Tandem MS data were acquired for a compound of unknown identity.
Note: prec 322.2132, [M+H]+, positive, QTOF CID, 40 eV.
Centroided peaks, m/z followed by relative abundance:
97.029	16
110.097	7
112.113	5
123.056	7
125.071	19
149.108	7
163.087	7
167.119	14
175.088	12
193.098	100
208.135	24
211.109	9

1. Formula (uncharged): C17H27N3O3
2. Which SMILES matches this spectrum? CCn1ccnc1C1OCCC1C(=O)N(C)CC1(O)CCCC1
